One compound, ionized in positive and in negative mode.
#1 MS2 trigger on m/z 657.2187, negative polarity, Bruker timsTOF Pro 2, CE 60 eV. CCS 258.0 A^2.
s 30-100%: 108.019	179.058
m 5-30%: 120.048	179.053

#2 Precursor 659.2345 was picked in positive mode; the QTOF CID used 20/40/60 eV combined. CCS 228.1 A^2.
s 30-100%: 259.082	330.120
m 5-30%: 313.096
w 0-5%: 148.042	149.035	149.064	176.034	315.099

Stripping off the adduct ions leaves 329.1130 from 657.2187 as [2M-H]-, 329.1136 from 659.2345 as [2M+H]+.
What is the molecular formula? C15H15N5O4
Which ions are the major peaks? from the [2M-H]- precursor, 179.058 C7H7N4O2-; 108.019 C4H2N3O-
Translate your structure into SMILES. NC(=O)CCn1ccc(NC(=O)Cn2c(=O)oc3ccccc32)n1
Structure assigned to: 3-{3-[2-(2-oxo-2,3-dihydro-1,3-benzoxazol-3-yl)acetamido]-1H-pyrazol-1-yl}propanamide
